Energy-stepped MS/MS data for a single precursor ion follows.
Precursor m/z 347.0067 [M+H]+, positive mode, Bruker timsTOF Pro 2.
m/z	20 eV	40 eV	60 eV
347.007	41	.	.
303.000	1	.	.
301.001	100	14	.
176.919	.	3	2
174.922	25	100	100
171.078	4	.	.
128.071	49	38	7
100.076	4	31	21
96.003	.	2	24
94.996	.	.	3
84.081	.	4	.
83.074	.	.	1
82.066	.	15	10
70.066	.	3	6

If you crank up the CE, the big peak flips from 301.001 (C11H14BrN2OS+) to 174.922 (C5H4BrS+).
Fragments	301.001 C11H14BrN2OS+, 174.922 C5H4BrS+, 128.071 C6H10NO2+, 100.076 C5H10NO+, 96.003 C5H4S+, 82.066 C5H8N+
Formula	C12H15BrN2O3S
Smiles	O=C(CN1CCCC1C(=O)O)NCc1cc(Br)cs1
